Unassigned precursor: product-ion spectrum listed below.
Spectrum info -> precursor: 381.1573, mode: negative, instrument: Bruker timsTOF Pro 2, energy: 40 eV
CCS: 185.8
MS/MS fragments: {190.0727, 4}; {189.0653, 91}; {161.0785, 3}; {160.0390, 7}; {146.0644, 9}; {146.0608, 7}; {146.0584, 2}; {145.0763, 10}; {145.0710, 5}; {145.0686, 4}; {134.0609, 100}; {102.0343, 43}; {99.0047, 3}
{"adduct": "[M+HCOO]-", "neutral_mass": "336.1586", "precursor_ion": "C20H21N4O4-", "fragments": "189.0653 C10H9N2O2-; 146.0608 C9H8NO-; 145.0763 C9H9N2-; 134.0609 C8H8NO-; 102.0343 C7H4N-", "formula": "C19H20N4O2", "rdbe": "12", "groups": "amide; nitrile; urea; benzene ring", "name": "3-[2-({[(3-cyanophenyl)methyl](methyl)carbamoyl}amino)ethyl]benzamide", "smiles": "CN(Cc1cccc(C#N)c1)C(=O)NCCc1cccc(C(N)=O)c1"}
